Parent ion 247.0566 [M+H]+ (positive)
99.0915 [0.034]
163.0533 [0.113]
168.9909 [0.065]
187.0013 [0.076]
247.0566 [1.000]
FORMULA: C9H14N2O2S2
SMILES: O=S(=O)(c1cccs1)N1CCCNCC1
NAME: 1-(THIOPHENE-2-SULFONYL)-1,4-DIAZEPANE
INSTRUMENT: Orbitrap ID-X
COLLISION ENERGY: 15% (normalized)
